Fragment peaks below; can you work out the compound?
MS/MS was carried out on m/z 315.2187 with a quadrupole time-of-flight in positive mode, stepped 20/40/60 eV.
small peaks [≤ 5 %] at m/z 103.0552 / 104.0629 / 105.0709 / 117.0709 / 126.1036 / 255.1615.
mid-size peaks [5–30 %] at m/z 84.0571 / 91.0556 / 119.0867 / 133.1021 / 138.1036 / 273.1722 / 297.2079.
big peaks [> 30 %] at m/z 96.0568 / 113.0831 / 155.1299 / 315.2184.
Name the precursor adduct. [M+H]+. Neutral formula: C18H26N4O. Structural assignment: CCc1ccc(CCC(=O)NCCc2nncn2C(C)C)cc1.
